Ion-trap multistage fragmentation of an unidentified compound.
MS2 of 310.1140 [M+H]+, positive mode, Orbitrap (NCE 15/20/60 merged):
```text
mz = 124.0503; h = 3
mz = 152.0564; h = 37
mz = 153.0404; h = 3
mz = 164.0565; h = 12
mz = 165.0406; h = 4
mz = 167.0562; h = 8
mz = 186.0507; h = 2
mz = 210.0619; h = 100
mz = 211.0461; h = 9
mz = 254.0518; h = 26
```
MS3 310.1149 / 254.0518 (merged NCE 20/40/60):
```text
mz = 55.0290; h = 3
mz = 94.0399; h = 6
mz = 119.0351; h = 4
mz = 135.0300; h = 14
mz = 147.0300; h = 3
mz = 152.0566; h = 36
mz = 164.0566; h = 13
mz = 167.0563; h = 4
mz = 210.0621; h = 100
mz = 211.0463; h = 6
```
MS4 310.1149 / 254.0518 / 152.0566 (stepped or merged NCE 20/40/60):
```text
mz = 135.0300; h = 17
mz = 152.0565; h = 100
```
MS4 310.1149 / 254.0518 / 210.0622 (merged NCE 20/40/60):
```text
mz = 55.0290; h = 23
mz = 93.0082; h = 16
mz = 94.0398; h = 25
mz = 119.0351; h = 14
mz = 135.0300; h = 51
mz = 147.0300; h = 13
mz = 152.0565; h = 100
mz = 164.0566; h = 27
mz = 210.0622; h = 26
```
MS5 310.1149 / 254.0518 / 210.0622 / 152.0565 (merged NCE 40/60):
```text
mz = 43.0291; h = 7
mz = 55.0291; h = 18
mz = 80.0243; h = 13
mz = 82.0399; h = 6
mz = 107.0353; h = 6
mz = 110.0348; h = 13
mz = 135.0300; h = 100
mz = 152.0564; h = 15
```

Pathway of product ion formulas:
C12H16N5O5+, minus C4H8 gives C8H8N5O5+, minus C3H2O4 gives C5H6N5O+
C12H16N5O5+, minus C4H8 gives C8H8N5O5+, minus CO2 gives C7H8N5O3+, minus C2H2O2 gives C5H6N5O+
formula: C12H15N5O5
smiles: CC(C)(C)OC(=O)Nc1nc(=O)c2ncn(CC(=O)O)c2[nH]1
